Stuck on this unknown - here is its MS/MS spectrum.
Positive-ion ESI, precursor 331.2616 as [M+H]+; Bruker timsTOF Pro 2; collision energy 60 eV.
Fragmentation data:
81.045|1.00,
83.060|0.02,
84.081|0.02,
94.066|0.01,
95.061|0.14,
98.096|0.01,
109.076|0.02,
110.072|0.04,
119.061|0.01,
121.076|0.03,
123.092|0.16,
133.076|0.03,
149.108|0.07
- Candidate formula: C18H30N6
- Tentative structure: CC(C)n1cc(CNCC2CCCN(C)C2c2ccnn2C)cn1
